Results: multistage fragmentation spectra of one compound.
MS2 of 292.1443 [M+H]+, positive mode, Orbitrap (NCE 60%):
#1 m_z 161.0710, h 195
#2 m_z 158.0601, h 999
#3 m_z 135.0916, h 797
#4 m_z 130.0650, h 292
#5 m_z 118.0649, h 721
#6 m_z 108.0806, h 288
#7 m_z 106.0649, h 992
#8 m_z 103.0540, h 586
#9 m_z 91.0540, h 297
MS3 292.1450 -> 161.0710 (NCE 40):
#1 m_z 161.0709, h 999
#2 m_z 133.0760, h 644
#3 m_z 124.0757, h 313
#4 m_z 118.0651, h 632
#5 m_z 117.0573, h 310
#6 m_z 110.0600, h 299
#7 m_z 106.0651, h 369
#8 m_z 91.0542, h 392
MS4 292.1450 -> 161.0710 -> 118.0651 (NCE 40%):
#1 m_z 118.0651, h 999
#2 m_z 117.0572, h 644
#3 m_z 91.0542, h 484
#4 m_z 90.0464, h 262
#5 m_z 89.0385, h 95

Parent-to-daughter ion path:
C18H18N3O+ -(C9H9N)-> C9H9N2O+ -(CHNO)-> C8H8N+
Determine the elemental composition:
C18H17N3O
Proposed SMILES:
Cc1cccc2cc(C(=O)N3CCc4ncccc4C3)[nH]c12
